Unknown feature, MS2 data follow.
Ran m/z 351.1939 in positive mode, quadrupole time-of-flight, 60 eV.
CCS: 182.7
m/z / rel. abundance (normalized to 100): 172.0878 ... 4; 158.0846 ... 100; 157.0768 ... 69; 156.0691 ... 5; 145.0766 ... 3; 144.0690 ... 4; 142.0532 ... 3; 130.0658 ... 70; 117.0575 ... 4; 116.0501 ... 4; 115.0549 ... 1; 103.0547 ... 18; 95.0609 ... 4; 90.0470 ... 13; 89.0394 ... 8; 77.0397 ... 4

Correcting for [M+H]+, the parent compound comes out at 351.1939 - 1.0073 = 350.1866 Da.
Elemental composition C19H22N6O (+3.2 ppm, RDBE 12), picked from 41 formulas within 10 ppm.
Fragment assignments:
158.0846 C10H10N2+, loss of C9H13N4O
157.0768 C10H9N2+, loss of C9H14N4O
156.0691 C10H8N2+, loss of C9H15N4O
130.0658 C9H8N+, loss of C10H15N5O
116.0501 C8H6N+, loss of C11H17N5O
103.0547 C8H7+, loss of C11H16N6O
95.0609 C5H7N2+, loss of C14H16N4O
90.0470 C7H6+, loss of C12H17N6O
89.0394 C7H5+, loss of C12H18N6O
Fragment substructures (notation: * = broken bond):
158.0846 *Cc1ccc(-n2ccnc2)cc1
157.0768 *Cc1ccc(-n2ccnc2)cc1
156.0691 *Cc1ccc(-n2ccnc2)cc1
95.0609 *C(*)c1ccnn1C
Top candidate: (5R,6R)-5-({[4-(1H-imidazol-1-yl)phenyl]methyl}amino)-6-(1-methyl-1H-pyrazol-5-yl)piperidin-2-one, C19H22N6O, SMILES Cn1nccc1C1NC(=O)CCC1NCc1ccc(-n2ccnc2)cc1
